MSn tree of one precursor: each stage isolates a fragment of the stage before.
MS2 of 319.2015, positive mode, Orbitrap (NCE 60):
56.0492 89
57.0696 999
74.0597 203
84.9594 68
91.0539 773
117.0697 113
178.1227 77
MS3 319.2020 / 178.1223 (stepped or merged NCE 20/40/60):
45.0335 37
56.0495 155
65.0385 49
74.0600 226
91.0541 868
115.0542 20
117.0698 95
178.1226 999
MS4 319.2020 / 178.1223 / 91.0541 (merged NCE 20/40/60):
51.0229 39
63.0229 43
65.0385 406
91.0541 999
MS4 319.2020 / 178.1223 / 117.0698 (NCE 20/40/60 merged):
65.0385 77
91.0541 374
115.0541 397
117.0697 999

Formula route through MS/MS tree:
C18H27N2O3+, minus C7H11NO2 gives C11H16NO+, minus C4H9NO gives C7H7+
C18H27N2O3+, minus C7H11NO2 gives C11H16NO+, minus C2H7NO gives C9H9+
Adduct: [M+H]+
Formula: C18H26N2O3
Smiles: CC(C)(C)C(=O)NCC(=O)N1CCOC(Cc2ccccc2)C1
